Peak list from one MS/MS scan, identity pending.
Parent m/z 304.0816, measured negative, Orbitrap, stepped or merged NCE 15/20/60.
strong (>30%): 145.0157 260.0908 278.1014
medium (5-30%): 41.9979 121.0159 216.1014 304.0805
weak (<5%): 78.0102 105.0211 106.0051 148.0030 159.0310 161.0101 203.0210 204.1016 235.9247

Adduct [M-H]- -> M = 304.0816 + 1.0073 = 305.0889 Da
Neutral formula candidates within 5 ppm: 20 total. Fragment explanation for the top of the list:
C7H18F2N5O2PS +0.6 ppm, 54%
C16H16FNO2S +1.0 ppm, 51%
C13H17F2NO3S -2.8 ppm, 80%
C15H15NO6 -3.5 ppm, 80%
Parsimony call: C15H15NO6 (-3.5 ppm, RDBE 9) beats C13H17F2NO3S, which covers the fragments equally but needs more heteroatom kinds.
Peak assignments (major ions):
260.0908 C14H14NO4-, loss of carbon dioxide (CO2)
216.1014 C13H14NO2-, loss of C2O4
121.0159 C6H3NO2-, loss of C9H11O4
105.0211 C6H3NO-, loss of C9H11O5
41.9979 CNO-, loss of C14H14O5; cyanate
Each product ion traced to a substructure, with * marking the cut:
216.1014 *c1ccc2c(c1)C(=O)N(C(*)CC(C)C)C2=O
Match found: C15H15NO6 / OC(=O)C(CC(C)C)N1C(=O)c2ccc(C(=O)O)cc2C1=O
